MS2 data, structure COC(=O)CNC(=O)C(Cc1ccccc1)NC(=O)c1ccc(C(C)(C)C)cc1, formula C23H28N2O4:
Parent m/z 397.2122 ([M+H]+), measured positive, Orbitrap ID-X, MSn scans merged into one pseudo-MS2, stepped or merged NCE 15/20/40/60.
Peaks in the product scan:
Peak m/z|rel_int|annotation
57.0698|0.03|C4H9+
77.0385|0.03|C6H5+
79.0541|0.03|C6H7+
90.0463|0.02|C7H6+
91.0541|0.12|C7H7+
103.0541|0.04|C8H7+
105.0698|0.13|C8H9+
115.0541|0.02|C9H7+
117.0698|0.08|C9H9+
118.0776|0.12|C9H10+
146.0726|0.10|C10H10O+
161.0960|1.00|C11H13O+
280.1695|0.40|C19H22NO+
308.1645|0.50|C20H22NO2+
